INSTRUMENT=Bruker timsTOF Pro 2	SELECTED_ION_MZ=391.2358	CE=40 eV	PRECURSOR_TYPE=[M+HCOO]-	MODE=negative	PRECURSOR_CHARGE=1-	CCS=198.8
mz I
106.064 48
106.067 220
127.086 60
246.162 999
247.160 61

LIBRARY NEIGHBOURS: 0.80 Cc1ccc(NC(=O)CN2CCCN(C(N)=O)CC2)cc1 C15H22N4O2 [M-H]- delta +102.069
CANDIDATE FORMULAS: C12H30N10S (+0.1 ppm), C19H30N4O2 (+2.1 ppm), C18H34O6 (+5.9 ppm), C17H29F3N4 (+9.1 ppm); 18 CHNOPSFCl formulas within 10 ppm
FORMULA: C19H30N4O2
SMILES: Cc1ccc(CCNC(=O)C2CCCN(C(=O)NCC(C)C)C2)cn1
